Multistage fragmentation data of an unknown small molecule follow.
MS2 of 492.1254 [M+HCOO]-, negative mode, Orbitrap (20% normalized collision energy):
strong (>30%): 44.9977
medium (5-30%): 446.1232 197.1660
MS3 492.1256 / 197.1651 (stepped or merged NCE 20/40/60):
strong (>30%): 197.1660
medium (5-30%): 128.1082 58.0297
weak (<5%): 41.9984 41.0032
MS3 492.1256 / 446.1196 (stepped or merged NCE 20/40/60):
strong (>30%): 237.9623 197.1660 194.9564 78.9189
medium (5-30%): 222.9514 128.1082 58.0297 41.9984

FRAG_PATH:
C21H27BrN5O4-, minus C10H6BrN3O3 gives C11H21N2O-
C21H27BrN5O4-, minus CH2O2 gives C20H25BrN5O2-
1. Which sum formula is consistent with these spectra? C20H26BrN5O2
2. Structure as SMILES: CCCC(C)NC(=O)C1CCCN(C(=O)c2ccc(Br)cc2-n2cncn2)C1
